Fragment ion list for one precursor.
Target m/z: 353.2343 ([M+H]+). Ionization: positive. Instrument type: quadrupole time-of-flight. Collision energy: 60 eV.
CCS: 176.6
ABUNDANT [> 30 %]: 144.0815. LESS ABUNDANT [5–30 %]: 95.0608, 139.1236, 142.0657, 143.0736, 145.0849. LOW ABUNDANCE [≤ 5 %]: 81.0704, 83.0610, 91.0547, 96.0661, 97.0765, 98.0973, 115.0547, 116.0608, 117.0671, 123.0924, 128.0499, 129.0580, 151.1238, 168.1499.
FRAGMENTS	144.0815 C10H10N+; 143.0736 C10H9N+; 142.0657 C10H8N+; 139.1236 C8H15N2+; 123.0924 C7H11N2+; 115.0547 C9H7+; 95.0608 C5H7N2+
FORMULA	C21H28N4O
RDBE	10
SMILES	Cc1cccc2c(CCC(=O)NCC(c3ccnn3C)C(C)C)c[nH]c12
